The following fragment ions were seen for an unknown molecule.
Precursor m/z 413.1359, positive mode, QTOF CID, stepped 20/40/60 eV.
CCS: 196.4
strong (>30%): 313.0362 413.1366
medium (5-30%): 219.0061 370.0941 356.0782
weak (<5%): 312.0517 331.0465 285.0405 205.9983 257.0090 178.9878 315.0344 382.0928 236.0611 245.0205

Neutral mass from [M+H]+: 413.1359 - 1.0073 = 412.1286 Da.
Filtering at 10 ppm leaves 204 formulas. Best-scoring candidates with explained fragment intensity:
C18H21FN2O8 +1.0 ppm, 98%
C13H26FN6O2PS2 +1.4 ppm, 99%
C19H20ClF3N4O +2.1 ppm, 96%
No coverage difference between C19H20ClF3N4O and C13H26FN6O2PS2 was observed; formula = C19H20ClF3N4O (+2.1 ppm, RDBE 10).
Product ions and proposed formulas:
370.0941 C17H16ClF3N3O+, loss of C2H5N
356.0782 C16H14ClF3N3O+, loss of C3H7N
313.0362 C14H9ClF3N2O+, loss of C5H12N2
312.0517 C14H10ClF3N3+, loss of C5H11NO
Conclusion: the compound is CN1CCN(C(=O)c2nn(-c3cc(C(F)(F)F)ccc3Cl)c3c2CCC3)CC1, formula C19H20ClF3N4O.
